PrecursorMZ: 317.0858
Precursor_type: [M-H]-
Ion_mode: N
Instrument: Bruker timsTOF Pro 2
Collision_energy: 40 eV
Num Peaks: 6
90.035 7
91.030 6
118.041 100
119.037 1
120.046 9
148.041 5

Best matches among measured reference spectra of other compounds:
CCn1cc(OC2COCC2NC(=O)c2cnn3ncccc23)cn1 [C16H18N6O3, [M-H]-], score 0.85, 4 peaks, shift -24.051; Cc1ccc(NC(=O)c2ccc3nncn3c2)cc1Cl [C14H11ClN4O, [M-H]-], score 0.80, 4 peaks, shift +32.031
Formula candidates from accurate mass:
C9H20ClFN4O3S (+0.7 ppm), C15H12F2N4O2 (+0.8 ppm), C9H14F4N4O4 (-6.4 ppm); 69 CHNOPSFCl formulas within 10 ppm
Which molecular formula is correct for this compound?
C15H12F2N4O2
Structural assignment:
O=C(NCc1cccc(OC(F)F)c1)c1cnn2ncccc12
